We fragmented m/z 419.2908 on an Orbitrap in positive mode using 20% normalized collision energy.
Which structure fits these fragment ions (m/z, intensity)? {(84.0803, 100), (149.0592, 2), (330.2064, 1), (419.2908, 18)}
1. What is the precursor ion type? [M+H]+
2. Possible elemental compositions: C24H38N2O4 (+0.9 ppm), C22H40F2N2OS (+1.4 ppm), C27H37F3 (-2.9 ppm), C19H39ClN6O2 (+2.9 ppm); 17 CHNOPSFCl formulas within 5 ppm
3. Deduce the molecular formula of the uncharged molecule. C24H38N2O4
4. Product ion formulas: 84.0803 C5H10N+
5. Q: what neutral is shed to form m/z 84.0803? C19H29NO4
6. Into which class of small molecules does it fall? Benzodioxanes / Benzo-1,4-dioxanes
7. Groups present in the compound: amide, alcohol, tertiary amine, benzene ring, pyrrolidine, long alkyl chain
8. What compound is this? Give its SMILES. CCCCCCCCC(=O)NC(CN1CCCC1)C(O)c1ccc2c(c1)OCCO2
